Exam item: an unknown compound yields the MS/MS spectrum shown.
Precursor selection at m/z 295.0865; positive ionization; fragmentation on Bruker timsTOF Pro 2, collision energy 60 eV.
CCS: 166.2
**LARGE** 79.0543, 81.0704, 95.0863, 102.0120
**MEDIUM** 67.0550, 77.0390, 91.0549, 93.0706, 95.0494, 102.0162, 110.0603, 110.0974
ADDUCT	[M+H]+
FORMULA	C12H14N4O3S
SMILES	O=C(CN1C(=O)C2CCCCC2C1=O)Nc1nncs1
